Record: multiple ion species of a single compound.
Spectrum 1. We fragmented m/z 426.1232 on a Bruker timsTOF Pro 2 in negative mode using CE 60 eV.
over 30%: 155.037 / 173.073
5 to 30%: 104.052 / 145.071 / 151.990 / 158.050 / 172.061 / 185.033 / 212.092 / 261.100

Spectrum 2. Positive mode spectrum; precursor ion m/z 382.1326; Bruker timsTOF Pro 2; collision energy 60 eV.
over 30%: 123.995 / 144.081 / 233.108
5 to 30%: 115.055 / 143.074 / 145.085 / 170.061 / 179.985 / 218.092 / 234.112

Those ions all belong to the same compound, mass 381.1250 from 426.1232 as [M+HCOO]-; 381.1253 from 382.1326 as [M+H]+.
Based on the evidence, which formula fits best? C21H20ClN3O2. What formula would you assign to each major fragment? from the [M+HCOO]- precursor, 173.073 C10H9N2O-, 155.037 C7H8ClN2-, 151.990 C7H3ClNO-. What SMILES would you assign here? Cn1cc(CC(=O)Nc2ccc(Cl)c(C(=O)NC3CC3)c2)c2ccccc21.
